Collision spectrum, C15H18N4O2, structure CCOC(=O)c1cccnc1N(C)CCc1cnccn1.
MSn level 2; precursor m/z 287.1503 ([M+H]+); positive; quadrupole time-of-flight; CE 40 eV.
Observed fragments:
#M/Z	norm. int.	assignment
92.050	31	C6H6N+
107.061	18	C6H7N2+
108.045	9	C6H6NO+
109.077	6	C6H9N2+
119.061	8	C7H7N2+
135.056	38	C7H7N2O+
137.072	74	C7H9N2O+
147.056	4	C8H7N2O+
149.072	7	C8H9N2O+
165.066	100	C8H9N2O2+
193.098	16	C10H13N2O2+
223.099	4	C13H11N4+
